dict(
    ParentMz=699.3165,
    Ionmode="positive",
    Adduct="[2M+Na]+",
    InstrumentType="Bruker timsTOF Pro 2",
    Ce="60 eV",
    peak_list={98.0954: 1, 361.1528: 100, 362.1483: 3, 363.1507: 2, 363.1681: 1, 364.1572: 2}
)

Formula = C20H22N2O3
Fragments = 361.1528 C20H22N2NaO3+
Rdbe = 11
Smiles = O=C(NCC1CC(=O)N(Cc2ccccc2)C1)c1cccc(CO)c1
